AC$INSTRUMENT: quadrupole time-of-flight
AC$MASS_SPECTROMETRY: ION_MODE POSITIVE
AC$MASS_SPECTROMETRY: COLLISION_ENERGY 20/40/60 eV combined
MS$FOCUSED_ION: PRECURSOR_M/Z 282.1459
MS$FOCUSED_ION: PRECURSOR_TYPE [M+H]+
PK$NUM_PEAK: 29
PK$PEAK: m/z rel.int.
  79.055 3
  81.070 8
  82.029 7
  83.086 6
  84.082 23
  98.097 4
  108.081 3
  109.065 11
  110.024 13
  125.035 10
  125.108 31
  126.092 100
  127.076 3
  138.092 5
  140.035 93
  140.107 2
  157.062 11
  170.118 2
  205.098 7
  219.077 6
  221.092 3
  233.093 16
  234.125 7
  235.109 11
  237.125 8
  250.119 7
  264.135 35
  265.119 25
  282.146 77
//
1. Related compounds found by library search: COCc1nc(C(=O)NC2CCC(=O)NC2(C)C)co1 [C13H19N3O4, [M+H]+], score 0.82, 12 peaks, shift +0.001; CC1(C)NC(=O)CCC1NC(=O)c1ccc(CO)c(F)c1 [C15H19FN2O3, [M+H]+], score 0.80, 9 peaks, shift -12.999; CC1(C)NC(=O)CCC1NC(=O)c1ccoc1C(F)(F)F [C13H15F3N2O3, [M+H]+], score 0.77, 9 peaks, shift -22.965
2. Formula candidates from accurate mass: C14H15N7 (-1.0 ppm), C16H18F3N (-1.8 ppm), C13H19N3O4 (+3.8 ppm), C10H23N3O4S (-8.2 ppm); 16 CHNOPSFCl formulas within 10 ppm
3. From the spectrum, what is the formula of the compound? C13H19N3O4
4. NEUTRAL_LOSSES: H3N (ammonia) to 265.119, H2O (water) to 264.135
5. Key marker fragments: 84.082 = tetrahydropyridinium (piperidine type)
6. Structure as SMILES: N(C(=O)c1conc1COC)C1CCC(=O)NC1(C)C
7. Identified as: N-(2,2-dimethyl-6-oxopiperidin-3-yl)-3-(methoxymethyl)-1,2-oxazole-4-carboxamide
